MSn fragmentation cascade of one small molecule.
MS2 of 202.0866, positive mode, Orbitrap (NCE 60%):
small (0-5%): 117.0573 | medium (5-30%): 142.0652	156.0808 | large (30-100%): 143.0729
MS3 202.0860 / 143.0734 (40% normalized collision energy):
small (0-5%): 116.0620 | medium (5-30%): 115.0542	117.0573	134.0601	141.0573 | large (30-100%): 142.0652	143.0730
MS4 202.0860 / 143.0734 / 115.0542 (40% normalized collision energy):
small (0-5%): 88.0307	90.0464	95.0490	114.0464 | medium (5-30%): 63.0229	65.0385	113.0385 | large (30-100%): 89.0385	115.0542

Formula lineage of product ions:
C12H12NO2+, minus C2H3O2 gives C10H9N+, minus CH2N gives C9H7+
Adduct: [M+H]+
Formula: C12H11NO2
Name: 3-(quinolin-7-yl)propanoic acid
Smiles: O=C(O)CCc1ccc2cccnc2c1
